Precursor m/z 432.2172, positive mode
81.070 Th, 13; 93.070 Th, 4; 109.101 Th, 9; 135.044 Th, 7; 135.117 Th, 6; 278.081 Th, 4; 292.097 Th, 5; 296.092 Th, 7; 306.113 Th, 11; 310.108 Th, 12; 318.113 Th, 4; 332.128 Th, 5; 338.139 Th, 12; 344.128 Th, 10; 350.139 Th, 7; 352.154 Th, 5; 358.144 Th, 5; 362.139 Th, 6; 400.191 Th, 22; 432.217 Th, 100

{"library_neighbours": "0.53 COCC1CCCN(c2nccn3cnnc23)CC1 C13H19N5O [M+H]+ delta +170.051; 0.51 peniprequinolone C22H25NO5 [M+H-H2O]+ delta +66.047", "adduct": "[M+H-H2O]+", "formula": "C27H31NO5", "precursor_ion": "C27H30NO4+", "fragments": "400.191 C26H26NO3+, 338.139 C20H20NO4+, 81.070 C6H9+", "neutral_losses": "CH4O (methanol) to 400.191", "rdbe": "13", "smiles": "c1cc(OC)ccc1C1(O)c2c(ccc3c2OC(C)(CCC=C(C)C)C=C3)NC(=O)C1OC", "instrument": "Orbitrap ID-X", "collision_energy": "NCE 20%"}
